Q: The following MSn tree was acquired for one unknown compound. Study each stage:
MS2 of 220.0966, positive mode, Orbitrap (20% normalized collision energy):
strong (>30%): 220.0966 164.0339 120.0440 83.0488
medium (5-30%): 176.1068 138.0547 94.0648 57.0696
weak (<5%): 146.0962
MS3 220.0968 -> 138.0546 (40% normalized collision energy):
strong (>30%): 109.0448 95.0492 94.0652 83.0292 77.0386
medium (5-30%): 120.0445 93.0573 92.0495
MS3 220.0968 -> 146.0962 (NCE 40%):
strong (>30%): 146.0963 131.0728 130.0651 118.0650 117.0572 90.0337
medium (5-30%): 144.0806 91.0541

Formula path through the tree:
C12H14NO3+ -(C5H6O)-> C7H8NO2+
C12H14NO3+ -(C2H2O3)-> C10H12N+
adduct: [M+H]+
formula: C12H13NO3
smiles: CC1CC1C(=O)Nc1ccc(C(=O)O)cc1
